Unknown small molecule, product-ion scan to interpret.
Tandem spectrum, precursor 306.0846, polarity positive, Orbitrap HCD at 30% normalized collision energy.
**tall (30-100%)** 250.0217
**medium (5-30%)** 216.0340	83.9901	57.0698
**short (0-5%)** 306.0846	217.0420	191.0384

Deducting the [M+H]+ adduct from the precursor gives 306.0846 - 1.0073 = 305.0773 Da.
There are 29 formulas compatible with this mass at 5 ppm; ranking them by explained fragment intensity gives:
C7H14F3N5O3S +1.2 ppm, 100%
C13H15N5S2 +1.4 ppm, 100%
C12H17ClFN3OS +2.7 ppm, 100%
C11H17FN3O2PS +3.3 ppm, 100%
Result: C13H15N5S2 (+1.4 ppm, RDBE 9). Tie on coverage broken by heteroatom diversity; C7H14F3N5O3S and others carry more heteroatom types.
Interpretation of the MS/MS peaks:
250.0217 C9H8N5S2+, loss of butene (C4H8)
216.0340 C9H6N5S+, loss of C4H10S
57.0698 C4H9+, loss of C9H7N5S2; butyl cation
Substructures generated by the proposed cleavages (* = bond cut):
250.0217 *SCc1nnc2sc(-c3cccnc3)nn12
216.0340 *Cc1nnc2sc(-c3cccnc3)nn12
57.0698 *C(C)(C)C
It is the C13H15N5S2 compound drawn as CC(C)(C)SCc1nnc2sc(-c3cccnc3)nn12.
